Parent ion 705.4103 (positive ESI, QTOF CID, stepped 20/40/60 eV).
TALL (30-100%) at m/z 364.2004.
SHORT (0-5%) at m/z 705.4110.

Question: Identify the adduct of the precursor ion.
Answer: [2M+Na]+
Question: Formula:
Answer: C20H27N3O2
Question: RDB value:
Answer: 9
